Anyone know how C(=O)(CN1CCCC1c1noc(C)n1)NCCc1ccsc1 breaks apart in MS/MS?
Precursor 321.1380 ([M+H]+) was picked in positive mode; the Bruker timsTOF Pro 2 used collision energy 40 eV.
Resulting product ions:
• (82.0652 | 100) C5H8N+
• (237.1059 | 27) C12H17N2OS+
• (84.0807 | 14) C5H10N+
• (111.0267 | 8) C6H7S+
• (166.0978 | 5) C8H12N3O+
• (70.0653 | 4) C4H8N+
• (180.0847 | 3)
• (80.0493 | 2) C5H6N+
• (239.1030 | 2)
